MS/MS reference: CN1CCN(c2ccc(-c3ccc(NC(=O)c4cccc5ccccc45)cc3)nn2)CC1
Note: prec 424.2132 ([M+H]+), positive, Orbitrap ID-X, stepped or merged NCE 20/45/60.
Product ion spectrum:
424.2130=999 <C26H26N5O+>; 155.0487=426 <C11H7O+>;
367.1546=306 <C23H19N4O+>; 97.0758=124 <C5H9N2+>;
150.1023=117 <C8H12N3+>; 163.0864=76;
212.1055=71 <C12H12N4+>; 393.1705=68 <C25H21N4O+>
